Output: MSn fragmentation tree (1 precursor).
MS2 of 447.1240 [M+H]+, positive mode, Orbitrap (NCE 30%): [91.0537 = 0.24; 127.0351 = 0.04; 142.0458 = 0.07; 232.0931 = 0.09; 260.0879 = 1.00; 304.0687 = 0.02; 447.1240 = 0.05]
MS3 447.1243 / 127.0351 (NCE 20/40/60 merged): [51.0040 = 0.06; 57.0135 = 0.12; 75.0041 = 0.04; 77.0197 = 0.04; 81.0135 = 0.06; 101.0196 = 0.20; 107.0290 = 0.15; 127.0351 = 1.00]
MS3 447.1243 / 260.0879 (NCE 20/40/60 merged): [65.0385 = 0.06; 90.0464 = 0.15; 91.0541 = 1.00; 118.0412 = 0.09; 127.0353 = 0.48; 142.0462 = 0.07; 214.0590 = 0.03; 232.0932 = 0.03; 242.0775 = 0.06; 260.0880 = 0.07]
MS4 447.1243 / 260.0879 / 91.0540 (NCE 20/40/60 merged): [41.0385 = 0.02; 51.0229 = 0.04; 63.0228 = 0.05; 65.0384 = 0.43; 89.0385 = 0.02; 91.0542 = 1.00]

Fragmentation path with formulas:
C22H16F5N4O+, minus C15H11F3N4O gives C7H5F2+
C22H16F5N4O+, minus C7H4F3N3 gives C15H12F2NO+, minus C8H5F2NO gives C7H7+
- What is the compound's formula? C22H15F5N4O
- Resolved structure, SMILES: O=C(NCc1ccc(F)cc1F)c1ccc(Cn2c(C(F)(F)F)nc3cccnc32)cc1
- Give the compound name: N-[(2,4-DIFLUOROPHENYL)METHYL]-4-{[2-(TRIFLUOROMETHYL)-3H-IMIDAZO[4,5-B]PYRIDIN-3-YL]METHYL}BENZAMIDE
